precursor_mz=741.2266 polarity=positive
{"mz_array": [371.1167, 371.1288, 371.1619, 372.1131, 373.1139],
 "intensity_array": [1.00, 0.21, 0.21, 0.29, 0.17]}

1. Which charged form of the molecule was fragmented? [2M+H]+
2. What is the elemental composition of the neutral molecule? C18H18N4O3S
3. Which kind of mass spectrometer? Bruker timsTOF Pro 2
4. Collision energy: 20 eV
5. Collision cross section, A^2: 254.1
